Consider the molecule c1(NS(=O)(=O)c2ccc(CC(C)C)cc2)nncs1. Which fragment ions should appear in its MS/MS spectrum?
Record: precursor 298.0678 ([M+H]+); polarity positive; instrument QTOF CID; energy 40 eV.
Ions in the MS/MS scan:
79.0549/2 = C6H7+
91.0547/100 = C7H7+
93.0698/5 = C7H9+
103.0546/3
105.0707/35
115.0547/4 = C9H7+
117.0703/5 = C9H9+
118.0781/5 = C9H10+
131.0859/5 = C10H11+
133.1023/29 = C10H13+
151.1123/5
161.1083/17
Ion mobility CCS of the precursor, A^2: 170.3
